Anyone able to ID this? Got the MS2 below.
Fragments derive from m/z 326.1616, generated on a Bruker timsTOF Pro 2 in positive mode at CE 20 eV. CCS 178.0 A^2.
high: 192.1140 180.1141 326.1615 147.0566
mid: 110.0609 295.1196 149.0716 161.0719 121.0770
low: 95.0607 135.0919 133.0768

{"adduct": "[M+H]+", "formula": "C17H19N5O2", "name": "(4S,5R)-4-{[(1,3-benzoxazol-2-yl)amino]methyl}-1-methyl-5-(1-methyl-1H-pyrazol-4-yl)pyrrolidin-2-one", "smiles": "CN1C(=O)CC(CNc2nc3ccccc3o2)C1c1cnn(C)c1"}
